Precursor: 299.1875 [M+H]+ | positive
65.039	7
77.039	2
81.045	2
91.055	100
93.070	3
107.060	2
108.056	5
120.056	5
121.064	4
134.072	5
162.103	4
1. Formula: C17H22N4O
2. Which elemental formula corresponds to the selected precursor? C17H23N4O+
3. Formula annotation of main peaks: 162.103 C9H12N3+, 134.072 C7H8N3+, 121.064 C8H9O+, 120.056 C6H6N3+, 108.056 C5H6N3+, 91.055 C7H7+, 65.039 C5H5+
4. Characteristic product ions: 91.055 = benzyl/tropylium, 77.039 = phenyl
5. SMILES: C1CCN(c2cccnn2)CC1NCc1ccccc1OC
6. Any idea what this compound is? N-[(2-methoxyphenyl)methyl]-1-(pyridazin-3-yl)piperidin-3-amine
7. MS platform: Bruker timsTOF Pro 2
8. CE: 60 eV
9. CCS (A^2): 168.0
